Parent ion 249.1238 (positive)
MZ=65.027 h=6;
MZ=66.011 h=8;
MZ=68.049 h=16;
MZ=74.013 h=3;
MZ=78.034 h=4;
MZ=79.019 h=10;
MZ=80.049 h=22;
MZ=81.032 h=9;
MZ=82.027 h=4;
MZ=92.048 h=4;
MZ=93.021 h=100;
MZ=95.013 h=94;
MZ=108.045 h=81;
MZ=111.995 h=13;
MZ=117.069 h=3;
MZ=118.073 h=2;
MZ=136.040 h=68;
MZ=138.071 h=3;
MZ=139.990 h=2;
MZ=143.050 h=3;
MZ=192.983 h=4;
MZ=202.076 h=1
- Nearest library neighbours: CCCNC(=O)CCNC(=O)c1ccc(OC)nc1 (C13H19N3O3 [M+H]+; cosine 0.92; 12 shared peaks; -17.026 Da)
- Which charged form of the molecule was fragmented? [M+H-CH3OH]+
- Neutral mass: 280.1423
- Which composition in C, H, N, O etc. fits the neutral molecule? C14H20N2O4
- Major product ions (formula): 136.040 C7H6NO2+; 108.045 C6H6NO+; 95.013 C5H3O2+; 93.021 C5H3NO+; 80.049 C5H6N+
- Ring/double-bond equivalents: 6
- 2D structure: COCCC1COCCN1C(=O)c1ccc(OC)nc1
- Instrument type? Bruker timsTOF Pro 2
- Which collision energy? 60 eV
- Collision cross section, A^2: 152.6
